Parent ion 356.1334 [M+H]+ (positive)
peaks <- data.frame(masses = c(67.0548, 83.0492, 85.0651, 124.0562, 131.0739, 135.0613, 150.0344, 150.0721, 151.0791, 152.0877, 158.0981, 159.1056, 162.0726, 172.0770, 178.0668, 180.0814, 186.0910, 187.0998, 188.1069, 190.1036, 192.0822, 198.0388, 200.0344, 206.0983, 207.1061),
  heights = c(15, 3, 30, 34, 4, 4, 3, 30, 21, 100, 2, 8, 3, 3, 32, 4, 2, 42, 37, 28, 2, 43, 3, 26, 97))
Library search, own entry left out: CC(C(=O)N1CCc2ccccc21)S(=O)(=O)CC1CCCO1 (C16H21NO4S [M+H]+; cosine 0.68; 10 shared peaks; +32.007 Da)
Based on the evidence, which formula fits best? C17H22FNO4S
Identify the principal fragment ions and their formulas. 198.0388 C9H9FNOS+; 190.1036 C12H13FN+; 188.1069 C12H14NO+; 178.0668 C10H9FNO+; 152.0877 C9H11FN+; 150.0721 C9H9FN+; 124.0562 C7H7FN+; 85.0651 C5H9O+
Neutral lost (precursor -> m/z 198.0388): C8H14O3
Top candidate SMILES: CC(C(=O)N1CCCc2cccc(F)c21)S(=O)(=O)C1CCOCC1
MS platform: Bruker timsTOF Pro 2
Energy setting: 40 eV
CCS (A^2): 173.2
